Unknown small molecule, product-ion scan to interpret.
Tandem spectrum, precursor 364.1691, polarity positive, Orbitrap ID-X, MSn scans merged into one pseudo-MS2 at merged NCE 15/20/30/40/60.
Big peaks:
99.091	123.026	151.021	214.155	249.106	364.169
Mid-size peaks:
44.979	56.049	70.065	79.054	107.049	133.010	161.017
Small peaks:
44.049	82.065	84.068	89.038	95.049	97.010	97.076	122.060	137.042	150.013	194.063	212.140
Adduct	[M+H]+
Formula	C18H25N3O3S
Smiles	O=C(CN1CCN(C(=O)C2CC2c2ccsc2)CC1)N1CCOCC1
